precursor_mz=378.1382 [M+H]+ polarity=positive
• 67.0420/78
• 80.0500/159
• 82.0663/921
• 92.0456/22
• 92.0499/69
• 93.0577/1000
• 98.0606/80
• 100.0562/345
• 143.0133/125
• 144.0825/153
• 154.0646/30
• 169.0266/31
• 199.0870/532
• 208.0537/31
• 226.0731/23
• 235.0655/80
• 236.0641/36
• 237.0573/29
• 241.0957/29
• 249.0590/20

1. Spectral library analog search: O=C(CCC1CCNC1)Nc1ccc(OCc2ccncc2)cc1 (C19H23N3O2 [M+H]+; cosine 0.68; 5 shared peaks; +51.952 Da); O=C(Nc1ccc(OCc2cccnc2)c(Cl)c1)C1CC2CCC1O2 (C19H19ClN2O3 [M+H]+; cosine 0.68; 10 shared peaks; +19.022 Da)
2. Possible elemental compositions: C19H21ClFN3O2 (+0.8 ppm), C11H25ClFN5O4S (+2.5 ppm), C10H28N5O4PS2 (-2.9 ppm), C16H21F2NO7 (+6.1 ppm); 103 CHNOPSFCl formulas within 10 ppm
3. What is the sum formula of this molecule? C19H21ClFN3O2
4. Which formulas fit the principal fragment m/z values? 199.0870 C12H11N2O+, 100.0562 C5H7FN+, 93.0577 C6H7N+, 82.0663 C5H8N+, 80.0500 C5H6N+
5. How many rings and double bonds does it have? 10
6. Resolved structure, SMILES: O=C(CC1CCNCC1F)Nc1ccc(OCc2cccnc2)c(Cl)c1
7. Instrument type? Bruker timsTOF Pro 2
8. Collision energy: 40 eV
9. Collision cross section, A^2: 177.5
